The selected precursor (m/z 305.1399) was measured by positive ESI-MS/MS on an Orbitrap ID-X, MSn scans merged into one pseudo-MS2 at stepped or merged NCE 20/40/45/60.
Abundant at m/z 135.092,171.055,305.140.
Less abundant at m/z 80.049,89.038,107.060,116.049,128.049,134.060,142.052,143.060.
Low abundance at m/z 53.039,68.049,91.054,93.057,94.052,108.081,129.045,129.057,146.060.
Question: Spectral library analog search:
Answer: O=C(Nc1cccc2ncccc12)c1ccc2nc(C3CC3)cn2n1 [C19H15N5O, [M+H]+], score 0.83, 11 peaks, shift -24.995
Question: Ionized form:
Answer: [M+H]+
Question: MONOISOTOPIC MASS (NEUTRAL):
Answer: 304.1324
Question: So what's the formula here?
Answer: C18H16N4O
Question: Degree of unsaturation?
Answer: 13
Question: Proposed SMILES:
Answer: O=C(Nc1cccc2ncccc12)c1ncnc2c1CCCC2
